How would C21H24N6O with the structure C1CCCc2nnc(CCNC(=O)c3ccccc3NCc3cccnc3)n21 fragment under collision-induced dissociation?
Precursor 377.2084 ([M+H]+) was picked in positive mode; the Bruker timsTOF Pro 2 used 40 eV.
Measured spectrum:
peak_mz: [92.050, 132.045, 138.103, 150.103, 166.065, 167.130, 183.093, 193.108, 211.087, 241.145]
abundance: [4, 9, 12, 30, 3, 51, 5, 11, 100, 6]
Collision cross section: 185.5
